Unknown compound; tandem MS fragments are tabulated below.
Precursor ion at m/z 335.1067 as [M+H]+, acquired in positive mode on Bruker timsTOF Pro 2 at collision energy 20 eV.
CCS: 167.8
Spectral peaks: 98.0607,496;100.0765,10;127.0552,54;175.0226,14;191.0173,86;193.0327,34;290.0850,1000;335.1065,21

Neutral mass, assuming [M+H]+: 335.1067 - 1.0073 = 334.0994 Da.
Of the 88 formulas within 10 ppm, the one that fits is C16H18N2O4S (+2.1 ppm, RDBE 9).
Explained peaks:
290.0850 C15H16NO3S+, loss of formamide (or NH3 + CO) (CH3NO)
193.0327 C10H9O2S+, loss of C6H10N2O2
191.0173 C10H7O2S+, loss of C6H12N2O2
127.0552 C10H7+, loss of C6H12N2O4S
98.0607 C5H8NO+, loss of C11H11NO3S
Give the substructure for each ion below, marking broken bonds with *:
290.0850 *C1C(C)OCCN1S(=O)(=O)c1cccc2ccccc12
193.0327 *S(=O)(=O)c1cccc2ccccc12
191.0173 *S(=O)(=O)c1cccc2ccccc12
127.0552 *c1cccc2ccccc12
The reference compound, CC1OCCN(S(=O)(=O)c2cccc3ccccc23)C1C(N)=O, has the formula C16H18N2O4S.
